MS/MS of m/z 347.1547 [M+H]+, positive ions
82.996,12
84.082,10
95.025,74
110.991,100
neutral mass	346.1463
formula	C17H22N4O2S
fragments	110.991 C5H3OS+, 95.025 C4H3N2O+, 84.082 C5H10N+, 82.996 C4H3S+
smiles	CC(C)n1nccc1C(=O)N1CCC(NC(=O)c2ccsc2)CC1
name	N-{1-[1-(propan-2-yl)-1H-pyrazole-5-carbonyl]piperidin-4-yl}thiophene-3-carboxamide
instrument	Bruker timsTOF Pro 2
collision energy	60 eV
ccs	183.8
